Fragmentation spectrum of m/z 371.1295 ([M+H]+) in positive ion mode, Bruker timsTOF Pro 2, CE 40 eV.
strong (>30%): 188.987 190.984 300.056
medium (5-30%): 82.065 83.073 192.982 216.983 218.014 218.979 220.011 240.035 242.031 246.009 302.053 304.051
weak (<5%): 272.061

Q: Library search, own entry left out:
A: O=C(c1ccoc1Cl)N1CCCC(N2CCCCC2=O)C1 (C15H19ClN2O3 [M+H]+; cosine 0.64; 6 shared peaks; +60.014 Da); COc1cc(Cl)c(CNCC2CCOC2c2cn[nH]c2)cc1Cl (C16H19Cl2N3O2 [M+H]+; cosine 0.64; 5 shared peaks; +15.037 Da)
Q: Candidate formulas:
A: C18H24Cl2N2O2 (+2.0 ppm), C12H19ClN10S (+5.1 ppm), C16H28ClFO2S2 (+5.1 ppm), C11H21Cl2FN8O (+6.2 ppm); 119 CHNOPSFCl formulas within 10 ppm
Q: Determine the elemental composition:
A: C18H24Cl2N2O2
Q: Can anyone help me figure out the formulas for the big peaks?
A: 300.056 C14H16Cl2NO2+, 246.009 C10H10Cl2NO2+, 240.035 C12H12Cl2N+, 218.014 C9H10Cl2NO+, 216.983 C9H7Cl2O2+, 188.987 C8H7Cl2O+, 83.073 C5H9N+, 82.065 C5H8N+
Q: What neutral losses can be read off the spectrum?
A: C4H9N (pyrrolidine) to 300.056
Q: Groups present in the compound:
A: ester; methoxy; tertiary amine; benzene ring; piperidine; pyrrolidine; aryl chloride
Q: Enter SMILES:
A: COC(=O)C(c1cccc(Cl)c1Cl)N1CCCC(N2CCCC2)C1
